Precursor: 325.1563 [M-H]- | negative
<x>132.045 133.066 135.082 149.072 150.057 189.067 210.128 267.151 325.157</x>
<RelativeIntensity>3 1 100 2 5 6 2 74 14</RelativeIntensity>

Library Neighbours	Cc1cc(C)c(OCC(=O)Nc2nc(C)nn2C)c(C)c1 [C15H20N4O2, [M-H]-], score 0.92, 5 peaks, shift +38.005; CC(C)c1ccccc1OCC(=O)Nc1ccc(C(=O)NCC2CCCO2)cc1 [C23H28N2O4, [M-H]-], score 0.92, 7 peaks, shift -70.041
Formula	C19H22N2O3
Smiles	CNC(=O)c1cccc(NC(=O)COc2c(C)ccc(C)c2C)c1
Instrument	Bruker timsTOF Pro 2
Collision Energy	stepped 20/40/60 eV
Ccs	185.4
